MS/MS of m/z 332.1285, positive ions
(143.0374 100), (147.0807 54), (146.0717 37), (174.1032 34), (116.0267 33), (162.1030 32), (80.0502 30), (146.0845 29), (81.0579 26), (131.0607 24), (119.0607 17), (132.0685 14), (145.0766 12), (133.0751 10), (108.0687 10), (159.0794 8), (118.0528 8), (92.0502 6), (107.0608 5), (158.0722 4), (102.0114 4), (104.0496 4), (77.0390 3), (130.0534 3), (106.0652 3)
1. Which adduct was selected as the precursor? [M+H]+
2. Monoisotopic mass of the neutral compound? 331.1200
3. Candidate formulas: C12H26ClNO5S (-2.4 ppm), C8H20Cl2FN9 (+2.9 ppm), C16H18ClN5O (+3.7 ppm), C8H22ClN7O3S (+5.7 ppm), C14H22NO6P (+8.3 ppm); 61 CHNOPSFCl formulas within 10 ppm
4. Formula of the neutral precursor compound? C16H18ClN5O
5. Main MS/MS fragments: 174.1032 C10H12N3+; 162.1030 C9H12N3+; 146.0717 C8H8N3+; 143.0374 C6H8ClN2+; 132.0685 C8H8N2+; 131.0607 C8H7N2+; 119.0607 C7H7N2+; 80.0502 C5H6N+
6. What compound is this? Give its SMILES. Cc1nn(CC(=O)N(C)c2nc3ccccc3n2C)c(C)c1Cl
7. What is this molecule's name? 2-(4-chloro-3,5-dimethyl-1H-pyrazol-1-yl)-N-methyl-N-(1-methyl-1H-1,3-benzodiazol-2-yl)acetamide
8. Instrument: Bruker timsTOF Pro 2
9. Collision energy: 60 eV
10. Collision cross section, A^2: 175.7
